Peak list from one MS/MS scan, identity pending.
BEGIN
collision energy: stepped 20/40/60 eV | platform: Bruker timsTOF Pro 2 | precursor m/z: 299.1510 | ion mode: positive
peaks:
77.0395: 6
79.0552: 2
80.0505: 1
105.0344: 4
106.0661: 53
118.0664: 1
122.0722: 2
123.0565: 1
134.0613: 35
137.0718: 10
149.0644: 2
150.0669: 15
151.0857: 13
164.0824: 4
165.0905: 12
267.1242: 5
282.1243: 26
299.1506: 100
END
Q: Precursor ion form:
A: [M+H]+
Q: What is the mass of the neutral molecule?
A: 298.1430
Q: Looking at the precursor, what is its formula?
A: C16H19N4O2+
Q: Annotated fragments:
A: 282.1243 C16H16N3O2+; 151.0857 C8H11N2O+; 150.0669 C7H8N3O+; 134.0613 C8H8NO+; 106.0661 C7H8N+
Q: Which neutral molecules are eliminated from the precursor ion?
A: H3N (ammonia) to 282.1243
Q: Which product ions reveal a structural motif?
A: 105.0344 = benzoyl, 77.0395 = phenyl
Q: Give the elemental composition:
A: C16H18N4O2
Q: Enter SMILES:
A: COc1cc2c(nn1)CCN(Cc1ccc(C(N)=O)cc1)C2
Q: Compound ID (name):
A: 4-({3-methoxy-5H,6H,7H,8H-pyrido[4,3-c]pyridazin-6-yl}methyl)benzamide
